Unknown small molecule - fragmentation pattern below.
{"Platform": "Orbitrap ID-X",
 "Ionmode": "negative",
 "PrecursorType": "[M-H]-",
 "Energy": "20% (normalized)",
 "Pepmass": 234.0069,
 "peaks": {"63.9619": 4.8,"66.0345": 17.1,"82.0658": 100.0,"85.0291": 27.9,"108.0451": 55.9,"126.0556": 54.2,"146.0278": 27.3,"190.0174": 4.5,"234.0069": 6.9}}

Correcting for [M-H]-, the parent compound comes out at 234.0069 + 1.0073 = 235.0142 Da.
Mass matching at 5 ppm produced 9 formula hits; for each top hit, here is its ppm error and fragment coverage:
C7H10Cl2F3N -0.3 ppm, 34%
C8H10FNO2S2 +2.0 ppm, 98%
C5H11F2NO3S2 -2.8 ppm, 56%
C7H9NO6S -3.8 ppm, 100%
Tie-break: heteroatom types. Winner C7H9NO6S (-3.8 ppm, RDBE 4); runner-up C8H10FNO2S2 needs more element kinds.
Main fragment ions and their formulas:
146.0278 C5H8NO2S-, loss of C2O4
126.0556 C6H8NO2-, loss of CO4S
108.0451 C6H6NO-, loss of CH2O5S
85.0291 C4H5O2-, loss of C3H3NO4S
82.0658 C5H8N-, loss of C2O6S
Cleaved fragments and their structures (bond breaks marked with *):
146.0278 *C1C2C1S(=O)(=O)CC2(*)N
85.0291 *C1C(*)C1C(=O)O
Into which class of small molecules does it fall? Organic acids and derivatives > Carboxylic acids and derivatives > Amino acids, peptides, and analogues
Formula C7H9NO6S - structure NC1(C(=O)O)CS(=O)(=O)C2C(C(=O)O)C21.
